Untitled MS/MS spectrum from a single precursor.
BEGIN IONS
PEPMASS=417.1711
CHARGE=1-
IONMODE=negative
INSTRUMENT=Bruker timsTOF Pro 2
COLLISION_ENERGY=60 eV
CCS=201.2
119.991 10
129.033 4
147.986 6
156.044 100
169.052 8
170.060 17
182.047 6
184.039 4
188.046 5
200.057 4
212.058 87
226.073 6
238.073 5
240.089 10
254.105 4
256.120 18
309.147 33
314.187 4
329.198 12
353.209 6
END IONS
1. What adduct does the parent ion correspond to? [M-H]-
2. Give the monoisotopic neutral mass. 418.1787
3. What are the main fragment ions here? 353.209 C19H25N6O-, 309.147 C16H17N6O-, 256.120 C13H14N5O-, 254.105 C13H12N5O-, 169.052 C9H5N4-, 147.986 C7H2NOS-, 119.991 C6H2NS-
4. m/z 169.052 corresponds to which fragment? C9H5N4-
5. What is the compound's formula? C19H26N6O3S
6. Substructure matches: amide, tertiary amine, aniline nitrogen, sulfonamide, benzene ring, piperidine
7. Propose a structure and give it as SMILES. CC(C)CN(C(=O)c1ccc2c(c1)S(=O)(=O)Nc1ncnn1-2)C1CCN(C)CC1
